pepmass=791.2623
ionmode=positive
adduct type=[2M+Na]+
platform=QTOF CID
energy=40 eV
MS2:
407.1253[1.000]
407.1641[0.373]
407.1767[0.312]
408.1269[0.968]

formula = C18H20N6O2S
